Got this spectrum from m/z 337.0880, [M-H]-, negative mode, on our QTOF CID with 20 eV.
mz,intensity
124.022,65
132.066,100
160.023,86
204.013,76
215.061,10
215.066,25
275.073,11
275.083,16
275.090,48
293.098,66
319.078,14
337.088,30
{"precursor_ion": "C15H17N2O5S-", "formula": "C15H18N2O5S", "name": "2-[N-(2-methoxyethyl)-2-(3-oxo-3,4-dihydro-2H-1,4-benzothiazin-2-yl)acetamido]acetic acid", "smiles": "COCCN(CC(=O)O)C(=O)CC1Sc2ccccc2NC1=O"}
